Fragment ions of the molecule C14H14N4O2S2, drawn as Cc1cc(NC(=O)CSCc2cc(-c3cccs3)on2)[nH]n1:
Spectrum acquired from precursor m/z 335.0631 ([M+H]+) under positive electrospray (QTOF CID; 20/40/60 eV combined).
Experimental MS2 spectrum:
210.0051,100%
237.9999,95%
136.0222,49%
97.0112,46%
98.0719,45%
121.0112,27%
154.9990,24%
110.9905,23%
191.9944,16%
335.0640,12%
109.0114,11%
164.9837,8%
164.0171,6%
98.0098,5%
134.0066,4%
108.0562,4%
